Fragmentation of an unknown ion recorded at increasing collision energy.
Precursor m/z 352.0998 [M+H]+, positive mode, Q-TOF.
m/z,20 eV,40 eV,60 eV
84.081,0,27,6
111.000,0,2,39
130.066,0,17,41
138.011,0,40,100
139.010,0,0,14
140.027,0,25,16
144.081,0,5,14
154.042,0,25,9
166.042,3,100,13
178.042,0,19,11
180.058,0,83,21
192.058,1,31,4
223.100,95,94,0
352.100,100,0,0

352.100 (C15H19ClN5OS+) is most intense at low collision energy but is overtaken by 138.011 (C7H5ClN+) at high collision energy.
Question: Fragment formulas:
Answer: 223.100 C12H16ClN2+; 192.058 C11H11ClN+; 180.058 C10H11ClN+; 178.042 C10H9ClN+; 166.042 C9H9ClN+; 154.042 C8H9ClN+; 144.081 C10H10N+; 140.027 C7H7ClN+
Question: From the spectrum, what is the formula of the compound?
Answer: C15H18ClN5OS
Question: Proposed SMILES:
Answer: O=C(CN1CCCN(c2ccccc2Cl)CC1)Nc1nncs1
